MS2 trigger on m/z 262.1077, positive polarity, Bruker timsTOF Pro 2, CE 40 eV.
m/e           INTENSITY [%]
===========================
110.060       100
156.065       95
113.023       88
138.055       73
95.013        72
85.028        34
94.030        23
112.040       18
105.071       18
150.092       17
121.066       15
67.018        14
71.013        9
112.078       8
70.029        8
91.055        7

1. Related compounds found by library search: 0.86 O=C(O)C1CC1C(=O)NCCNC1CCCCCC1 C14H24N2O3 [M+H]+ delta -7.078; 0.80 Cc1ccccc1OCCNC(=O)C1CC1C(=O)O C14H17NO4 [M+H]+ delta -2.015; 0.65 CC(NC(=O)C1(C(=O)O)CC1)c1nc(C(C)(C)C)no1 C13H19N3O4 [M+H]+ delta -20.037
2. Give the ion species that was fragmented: [M+H]+
3. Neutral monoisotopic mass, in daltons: 261.1001
4. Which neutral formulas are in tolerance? C14H15NO4 (+1.2 ppm), C7H12F5N5 (-3.3 ppm), C9H15F4NO3 (+6.2 ppm), C12H20FNS2 (-6.5 ppm), C5H14F3N7S (+7.9 ppm); 17 CHNOPSFCl formulas within 10 ppm
5. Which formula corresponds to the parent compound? C14H15NO4
6. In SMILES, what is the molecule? N1(C(=O)C2CC2C(=O)O)CCOc2ccccc2C1
